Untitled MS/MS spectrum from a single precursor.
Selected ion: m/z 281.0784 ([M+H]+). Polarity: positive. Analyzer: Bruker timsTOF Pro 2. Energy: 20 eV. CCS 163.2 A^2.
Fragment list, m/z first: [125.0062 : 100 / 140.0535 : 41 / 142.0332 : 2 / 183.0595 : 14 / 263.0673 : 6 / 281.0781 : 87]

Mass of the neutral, [M+H]+ basis: 281.0784 - 1.0073 = 280.0711 Da
formula_candidates=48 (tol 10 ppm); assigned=C13H16N2OS2; error=+2.6 ppm; rdbe=7
Assigned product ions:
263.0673 C13H15N2S2+, loss of water (H2O)
183.0595 C8H11N2OS+, loss of C5H6S
140.0535 C7H10NS+, loss of C6H7NOS
125.0062 C6H5OS+, loss of C7H12N2S
Rough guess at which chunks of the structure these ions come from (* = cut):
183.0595 *C(=O)NCCc1csc(CC)n1
140.0535 *CCc1csc(CC)n1
125.0062 *C(=O)c1ccc(C)s1
Confirmed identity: N-[2-(2-ethyl-1,3-thiazol-4-yl)ethyl]-5-methylthiophene-2-carboxamide, C13H16N2OS2, CCc1nc(CCNC(=O)c2ccc(C)s2)cs1
